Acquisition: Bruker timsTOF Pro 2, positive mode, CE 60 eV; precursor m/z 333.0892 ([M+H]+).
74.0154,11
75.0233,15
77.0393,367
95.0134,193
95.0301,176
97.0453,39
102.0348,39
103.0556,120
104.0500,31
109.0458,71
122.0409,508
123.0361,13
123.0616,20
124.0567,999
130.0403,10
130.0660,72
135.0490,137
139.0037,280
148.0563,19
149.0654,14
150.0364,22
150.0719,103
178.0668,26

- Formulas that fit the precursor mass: C12H20F3O3PS (-1.1 ppm), C16H13FN2O5 (+3.2 ppm), C16H13F5O2 (-5.0 ppm); 90 CHNOPSFCl formulas within 10 ppm
- Give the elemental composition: C16H13FN2O5
- Ion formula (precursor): C16H14FN2O5+
- Exercise: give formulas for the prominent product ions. 150.0719 C9H9FN+; 135.0490 C8H6FN+; 124.0567 C7H7FN+; 122.0409 C7H5FN+; 95.0301 C6H4F+
- Substructure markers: 109.0458 = fluorobenzyl
- Annotation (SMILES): O=C(O)c1ccc(C(=O)NC2CCN(c3ccccc3F)C2=O)o1
